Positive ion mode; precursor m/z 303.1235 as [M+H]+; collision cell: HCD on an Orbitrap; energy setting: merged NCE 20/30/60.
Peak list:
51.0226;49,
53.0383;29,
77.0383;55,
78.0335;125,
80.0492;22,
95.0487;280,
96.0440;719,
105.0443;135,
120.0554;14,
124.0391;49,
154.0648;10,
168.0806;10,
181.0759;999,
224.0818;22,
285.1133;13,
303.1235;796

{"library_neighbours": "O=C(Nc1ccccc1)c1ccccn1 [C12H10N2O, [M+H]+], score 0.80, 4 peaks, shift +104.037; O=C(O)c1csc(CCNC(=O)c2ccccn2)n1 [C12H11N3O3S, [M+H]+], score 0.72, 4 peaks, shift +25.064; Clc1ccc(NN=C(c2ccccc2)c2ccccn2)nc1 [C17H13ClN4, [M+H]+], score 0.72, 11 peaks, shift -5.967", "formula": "C18H14N4O", "diagnostic_ions": "77.0383 = phenyl", "rdbe": "14", "smiles": "c1ccccc1C(=NNC(=O)c1ccccn1)c1ccccn1"}
